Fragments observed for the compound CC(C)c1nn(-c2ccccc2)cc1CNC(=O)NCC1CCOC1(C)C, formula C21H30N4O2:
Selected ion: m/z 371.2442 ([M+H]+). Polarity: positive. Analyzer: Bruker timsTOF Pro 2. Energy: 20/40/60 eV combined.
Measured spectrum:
187.1237:100 199.1238:80 371.2450:63 242.1293:60 157.0769:33 200.0824:22 145.0770:12 130.0660:11 117.0579:6 128.0505:6 171.0928:6 159.0920:4
CCS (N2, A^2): 200.9
